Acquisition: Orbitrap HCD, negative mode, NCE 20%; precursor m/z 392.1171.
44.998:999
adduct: [M+HCOO]-
candidate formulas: C18H21NO4S (-0.7 ppm), C18H19ClFN3O (-3.4 ppm), C11H24ClFN3O4P (+3.5 ppm); 37 CHNOPSFCl formulas within 5 ppm
formula: C18H21NO4S
groups: amide; sulfone; benzene ring; pyrrolidine; furan
smiles: CS(=O)(=O)C1CCN(C(=O)Cc2coc3cc4c(cc23)CCC4)C1
